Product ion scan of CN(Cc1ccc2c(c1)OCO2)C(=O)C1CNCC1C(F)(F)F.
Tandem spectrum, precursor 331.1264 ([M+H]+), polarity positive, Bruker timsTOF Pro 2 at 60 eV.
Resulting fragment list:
+++, 30-100% at m/z 135.0445 [C8H7O2+] 77.0385 [C6H5+].
++, 5-30% at m/z 105.0336 [C7H5O+] 79.0542 [C6H7+].
CCS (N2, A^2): 170.9
